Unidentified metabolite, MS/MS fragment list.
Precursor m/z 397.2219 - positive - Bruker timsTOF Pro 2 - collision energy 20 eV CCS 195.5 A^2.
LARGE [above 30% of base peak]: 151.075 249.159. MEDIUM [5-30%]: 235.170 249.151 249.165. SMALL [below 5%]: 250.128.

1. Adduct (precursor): [M+Na]+
2. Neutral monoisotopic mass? 374.2318
3. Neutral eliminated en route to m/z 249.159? C6H9N2NaO
4. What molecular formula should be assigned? C20H30N4O3
5. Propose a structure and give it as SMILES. c1(C(C)(C)C)nc(CN2CCN(Cc3ccc(OC)c(OC)c3)CC2)no1
